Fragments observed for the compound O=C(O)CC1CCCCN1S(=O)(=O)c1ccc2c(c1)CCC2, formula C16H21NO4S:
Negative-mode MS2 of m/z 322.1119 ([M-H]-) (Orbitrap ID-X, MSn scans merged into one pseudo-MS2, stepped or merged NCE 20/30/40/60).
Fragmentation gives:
61.9705 2 NOS-
63.9624 24 O2S-
64.9702 14 HO2S-
78.9733 5 HNO2S-
79.9812 3 H2NO2S-
130.0663 3
132.0820 8
162.0596 2 C6H12NO2S-
181.0329 26 C9H9O2S-
196.0438 22 C9H10NO2S-
278.1217 100 C15H20NO2S-
322.1122 5 C16H20NO4S-
